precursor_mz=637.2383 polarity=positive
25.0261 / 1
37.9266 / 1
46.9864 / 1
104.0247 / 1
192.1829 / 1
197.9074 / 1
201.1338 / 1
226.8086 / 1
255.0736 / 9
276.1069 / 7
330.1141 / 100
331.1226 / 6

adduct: [2M+Na]+
formula: C16H21NO3S
rdbe: 7
smiles: c1sc2ccccc2c1CC(=O)N(CC)CC(OC)OC
instrument: Bruker timsTOF Pro 2
collision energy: 60 eV
ccs: 235.2
